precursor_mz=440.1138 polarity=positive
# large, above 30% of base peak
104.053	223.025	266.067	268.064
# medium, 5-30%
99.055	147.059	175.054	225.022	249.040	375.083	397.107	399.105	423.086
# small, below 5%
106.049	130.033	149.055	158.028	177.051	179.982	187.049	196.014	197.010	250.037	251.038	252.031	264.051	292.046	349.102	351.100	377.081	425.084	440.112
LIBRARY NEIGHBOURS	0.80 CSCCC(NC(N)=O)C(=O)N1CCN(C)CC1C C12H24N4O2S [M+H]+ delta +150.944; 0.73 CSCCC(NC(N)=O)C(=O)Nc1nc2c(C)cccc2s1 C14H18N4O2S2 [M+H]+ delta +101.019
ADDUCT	[M+H]+
FORMULA	C16H21ClF3N5O2S
FRAGMENTS	397.107 C15H21ClF3N4OS+; 147.059 C5H11N2OS+; 104.053 C4H10NS+
SMILES	N1(c2ncc(C(F)(F)F)cc2Cl)CCN(C(=O)C(CCSC)NC(N)=O)CC1
NAME	(1-{4-[3-chloro-5-(trifluoromethyl)pyridin-2-yl]piperazin-1-yl}-4-(methylsulfanyl)-1-oxobutan-2-yl)urea
INSTRUMENT	Bruker timsTOF Pro 2
COLLISION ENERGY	stepped 20/40/60 eV
CCS	199.8
